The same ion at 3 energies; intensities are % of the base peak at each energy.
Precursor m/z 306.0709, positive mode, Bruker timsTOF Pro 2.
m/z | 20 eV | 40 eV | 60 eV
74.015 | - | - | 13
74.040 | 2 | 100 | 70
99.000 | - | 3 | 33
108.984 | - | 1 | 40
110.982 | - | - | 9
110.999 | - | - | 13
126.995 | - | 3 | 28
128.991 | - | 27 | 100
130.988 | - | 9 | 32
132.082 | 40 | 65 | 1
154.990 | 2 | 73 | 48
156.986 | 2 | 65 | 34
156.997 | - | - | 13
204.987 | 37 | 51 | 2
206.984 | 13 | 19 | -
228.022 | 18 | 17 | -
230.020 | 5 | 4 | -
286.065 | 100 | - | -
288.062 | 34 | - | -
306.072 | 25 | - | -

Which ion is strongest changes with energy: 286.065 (C13H14ClFNO3+) at the low end, 128.991 (C6H3ClF+) at the high end.
Question: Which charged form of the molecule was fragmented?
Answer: [M+H]+
Question: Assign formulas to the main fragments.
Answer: 286.065 C13H14ClFNO3+; 228.022 C10H8ClFNO2+; 204.987 C8H4ClF2O2+; 154.990 C7H4ClO2+; 128.991 C6H3ClF+; 126.995 C6H4ClO+; 110.999 C6H4Cl+; 108.984 C6H2Cl+
Question: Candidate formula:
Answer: C13H14ClF2NO3
Question: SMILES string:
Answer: CC1COCCN1C(=O)c1cc(Cl)ccc1OC(F)F
